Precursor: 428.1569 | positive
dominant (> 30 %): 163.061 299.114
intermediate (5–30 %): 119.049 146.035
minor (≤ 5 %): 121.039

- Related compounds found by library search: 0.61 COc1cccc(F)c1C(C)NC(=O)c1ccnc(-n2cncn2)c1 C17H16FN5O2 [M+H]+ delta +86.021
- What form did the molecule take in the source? [M+H]+
- Formulas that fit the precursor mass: C20H21N5O6 (+1.0 ppm), C15H30ClF3NO5P (-1.4 ppm), C13H18F5N9O2 (-1.7 ppm), C19H25NO10 (+4.2 ppm); 93 CHNOPSFCl formulas within 5 ppm
- Identify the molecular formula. C20H21N5O6
- Note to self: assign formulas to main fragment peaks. 163.061 C7H7N4O+, 146.035 C7H4N3O+, 121.039 C6H5N2O+, 119.049 C8H7O+
- Proposed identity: Pemetrexed (disodium hemipenta
- Predicted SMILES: NC1=NC(=O)C2C(CCc3ccc(C(=O)NC(CCC(=O)O)C(=O)O)cc3)=CN=C2N1
- MS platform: Orbitrap ID-X
- Collision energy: merged NCE 20/30/60
